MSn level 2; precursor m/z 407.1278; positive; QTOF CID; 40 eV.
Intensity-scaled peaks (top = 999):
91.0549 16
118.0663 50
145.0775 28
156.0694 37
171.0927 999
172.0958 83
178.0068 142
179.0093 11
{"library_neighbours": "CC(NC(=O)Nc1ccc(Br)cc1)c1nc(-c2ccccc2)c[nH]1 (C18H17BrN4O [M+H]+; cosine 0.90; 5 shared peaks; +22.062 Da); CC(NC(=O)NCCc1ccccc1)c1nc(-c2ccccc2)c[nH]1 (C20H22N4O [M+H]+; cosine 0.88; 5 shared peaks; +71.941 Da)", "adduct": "[M+H]+", "neutral_mass": "406.1197", "candidate_formulas": "C22H19ClN4O2 (+2.1 ppm), C11H27ClN6O4S2 (-4.6 ppm), C20H23FN2O2S2 (+5.0 ppm); 188 CHNOPSFCl formulas within 10 ppm", "formula": "C22H19ClN4O2", "fragments": "178.0068 C9H5ClNO+", "smiles": "Cc1onc(-c2ccccc2Cl)c1C(=O)NC(C)c1nccn1-c1ccccc1", "name": "3-(2-chlorophenyl)-5-methyl-N-[1-(1-phenyl-1H-imidazol-2-yl)ethyl]-1,2-oxazole-4-carboxamide"}
